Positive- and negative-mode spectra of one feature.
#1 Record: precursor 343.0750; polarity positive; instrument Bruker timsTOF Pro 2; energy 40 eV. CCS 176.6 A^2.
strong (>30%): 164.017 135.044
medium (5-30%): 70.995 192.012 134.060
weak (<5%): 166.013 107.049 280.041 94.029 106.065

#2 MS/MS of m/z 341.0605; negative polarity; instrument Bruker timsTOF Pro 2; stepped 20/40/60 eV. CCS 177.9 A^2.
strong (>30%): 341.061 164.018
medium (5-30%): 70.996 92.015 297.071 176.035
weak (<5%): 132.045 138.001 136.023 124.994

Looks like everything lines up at 342.0677 from 343.0750 as [M+H]+, 342.0678 from 341.0605 as [M-H]- neutral.
Empirical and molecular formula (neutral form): C17H14N2O4S. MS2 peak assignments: from the [M-H]- precursor, 297.071 C16H13N2O2S-, 176.035 C9H6NO3-, 164.018 C8H6NOS-, 138.001 C6H4NOS-, 132.045 C8H6NO-. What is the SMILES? c1ccc(C(=O)O)cc1CNC(=O)Cc1csc(-c2ccoc2)n1.
